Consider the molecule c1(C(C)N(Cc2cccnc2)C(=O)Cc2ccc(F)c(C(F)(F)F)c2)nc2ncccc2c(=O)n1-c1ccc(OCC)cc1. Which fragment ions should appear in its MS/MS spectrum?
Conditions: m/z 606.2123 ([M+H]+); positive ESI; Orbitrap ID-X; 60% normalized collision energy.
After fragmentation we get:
MZ | RelativeIntensity | Ion
:-: | :-: | :-:
268.1081 | 100 | C15H14N3O2+
240.0768 | 28 | C13H10N3O2+
239.0692 | 7 | 
177.0321 | 3 | C8H5F4+
135.0914 | 30 | C8H11N2+
121.0392 | 10 | 
107.0599 | 4 | C6H7N2+
94.0647 | 11 | C6H8N+
93.0570 | 6 | 
92.0490 | 23 | C6H6N+
